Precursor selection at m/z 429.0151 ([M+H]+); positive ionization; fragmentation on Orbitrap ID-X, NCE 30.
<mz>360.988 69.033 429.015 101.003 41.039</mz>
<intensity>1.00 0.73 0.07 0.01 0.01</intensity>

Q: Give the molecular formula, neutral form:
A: C17H12Cl2F2N4OS
Q: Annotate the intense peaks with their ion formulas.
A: 360.988 C13H9Cl2F2N4S+; 69.033 C4H5O+
Q: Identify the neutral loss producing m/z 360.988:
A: C4H4O
Q: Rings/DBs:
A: 12
Q: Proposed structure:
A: O=C(Nc1ncc(-c2cc(C(F)F)nn2-c2c(Cl)cccc2Cl)s1)C1CC1
Q: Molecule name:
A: BMS-3
